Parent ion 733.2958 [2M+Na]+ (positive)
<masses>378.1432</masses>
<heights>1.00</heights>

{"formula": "C19H21N3O4", "fragments": "378.1432 C19H21N3NaO4+", "instrument": "Bruker timsTOF Pro 2", "collision_energy": "40 eV", "ccs": "273.2"}
